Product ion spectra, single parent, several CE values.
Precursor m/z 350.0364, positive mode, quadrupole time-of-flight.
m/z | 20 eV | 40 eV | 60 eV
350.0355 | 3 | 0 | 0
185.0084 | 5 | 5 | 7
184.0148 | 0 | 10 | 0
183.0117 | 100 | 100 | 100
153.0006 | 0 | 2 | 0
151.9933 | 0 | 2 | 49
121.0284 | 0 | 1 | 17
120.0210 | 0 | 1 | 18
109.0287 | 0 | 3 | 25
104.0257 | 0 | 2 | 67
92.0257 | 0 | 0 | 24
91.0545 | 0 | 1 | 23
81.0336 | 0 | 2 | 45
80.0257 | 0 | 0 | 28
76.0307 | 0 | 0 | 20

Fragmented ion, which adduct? [M+H]+
Fragment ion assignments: 183.0117 C8H7O3S+, 76.0307 C6H4+
Give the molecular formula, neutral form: C15H12ClN3O3S
What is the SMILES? CS(=O)(=O)c1ccccc1C(=O)Nc1nc2c(Cl)cccc2[nH]1
